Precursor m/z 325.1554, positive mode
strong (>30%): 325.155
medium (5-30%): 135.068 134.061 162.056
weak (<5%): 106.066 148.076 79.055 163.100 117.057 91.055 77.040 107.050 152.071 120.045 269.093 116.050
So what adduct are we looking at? [M+H]+
What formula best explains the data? C19H20N2O3
Loss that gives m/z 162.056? C10H13NO
What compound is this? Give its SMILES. CC1(C)Cc2cc(NC(=O)c3cc(C4CC4)[nH]c(=O)c3)ccc2O1
Instrument: Bruker timsTOF Pro 2
Collision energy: stepped 20/40/60 eV
CCS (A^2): 183.9
